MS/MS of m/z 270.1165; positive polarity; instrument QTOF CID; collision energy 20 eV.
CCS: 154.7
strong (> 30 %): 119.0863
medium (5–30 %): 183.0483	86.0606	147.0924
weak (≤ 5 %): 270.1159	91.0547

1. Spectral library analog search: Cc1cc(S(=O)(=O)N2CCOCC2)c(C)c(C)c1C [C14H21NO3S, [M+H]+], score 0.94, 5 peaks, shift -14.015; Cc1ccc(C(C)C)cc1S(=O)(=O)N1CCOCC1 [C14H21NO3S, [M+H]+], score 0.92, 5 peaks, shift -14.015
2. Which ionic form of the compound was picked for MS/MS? [M+H]+
3. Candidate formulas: C13H19NO3S (+2.4 ppm), C10H17F2NO5 (+6.5 ppm), C11H16FN5S (-6.8 ppm); 15 CHNOPSFCl formulas within 10 ppm
4. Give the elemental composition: C13H19NO3S
5. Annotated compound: 4-(2,4,6-trimethylbenzenesulfonyl)morpholine
6. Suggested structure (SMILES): C1CN(S(=O)(=O)c2c(C)cc(C)cc2C)CCO1
